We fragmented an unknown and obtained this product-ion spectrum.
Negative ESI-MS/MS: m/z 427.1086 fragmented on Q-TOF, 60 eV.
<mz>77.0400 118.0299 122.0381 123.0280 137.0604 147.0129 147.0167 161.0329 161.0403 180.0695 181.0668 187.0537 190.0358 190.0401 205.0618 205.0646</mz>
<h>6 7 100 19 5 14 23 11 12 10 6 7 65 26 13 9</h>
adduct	[M-H]-
neutral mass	428.1154
precursor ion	C20H19N4O5S-
formula	C20H20N4O5S
rdbe	13
groups	amide, methoxy, urea, thioether, benzene ring
smiles	CNC(=O)NC(=O)C(Sc1nnc(-c2cc(OC)cc(OC)c2)o1)c1ccccc1
name	1-(2-{[5-(3,5-dimethoxyphenyl)-1,3,4-oxadiazol-2-yl]sulfanyl}-2-phenylacetyl)-3-methylurea
